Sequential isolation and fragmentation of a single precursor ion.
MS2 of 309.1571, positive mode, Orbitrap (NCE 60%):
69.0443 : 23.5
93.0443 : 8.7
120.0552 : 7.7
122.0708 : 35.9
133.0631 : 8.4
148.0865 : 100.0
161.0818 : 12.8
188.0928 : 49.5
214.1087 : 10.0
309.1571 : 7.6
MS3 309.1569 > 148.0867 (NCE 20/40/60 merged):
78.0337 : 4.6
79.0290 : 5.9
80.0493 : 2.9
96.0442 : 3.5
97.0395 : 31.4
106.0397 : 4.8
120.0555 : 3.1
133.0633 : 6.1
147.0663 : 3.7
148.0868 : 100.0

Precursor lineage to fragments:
C15H17N8+ -(C7H7N5)-> C8H10N3+
1. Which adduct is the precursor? [M+H]+
2. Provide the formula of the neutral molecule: C15H16N8
3. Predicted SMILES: C1CN(c2ncccn2)CCN1c1cc(-n2ccnc2)ncn1
